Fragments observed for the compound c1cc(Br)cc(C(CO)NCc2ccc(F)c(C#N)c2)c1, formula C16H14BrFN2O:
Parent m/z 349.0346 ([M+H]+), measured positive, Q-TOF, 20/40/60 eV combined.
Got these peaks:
strong (>30%): 91.055 [C7H7+] 120.057 [C8H8O+] 134.040 [C8H5FN+] 151.067 [C8H8FN2+] 198.976 [C8H8BrO+]
medium (5-30%): 107.030 [C7H4F+] 114.034 [C8H4N+] 119.050 [C8H7O+]
weak (<5%): 102.047 122.041 [C7H5FN+] 349.035 [C16H15BrFN2O+]
CCS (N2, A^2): 177.9
